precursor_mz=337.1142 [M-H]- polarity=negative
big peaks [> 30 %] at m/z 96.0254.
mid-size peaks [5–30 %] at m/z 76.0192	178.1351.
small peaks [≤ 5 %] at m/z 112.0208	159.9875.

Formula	C15H19FN4O2S
Smiles	C1(c2cc(NS(=O)(=O)c3cncc(F)c3)n[nH]2)CCCCCC1
Name	N-(5-cycloheptyl-1H-pyrazol-3-yl)-5-fluoropyridine-3-sulfonamide
Instrument	Bruker timsTOF Pro 2
Collision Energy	60 eV
Ccs	179.9
